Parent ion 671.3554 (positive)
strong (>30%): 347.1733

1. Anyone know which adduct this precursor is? [2M+Na]+
2. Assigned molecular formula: C20H24N2O2
3. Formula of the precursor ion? C40H48N4NaO4+
4. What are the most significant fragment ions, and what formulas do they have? 347.1733 C20H24N2NaO2+
5. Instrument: Bruker timsTOF Pro 2
6. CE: 40 eV
7. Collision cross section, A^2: 257.9
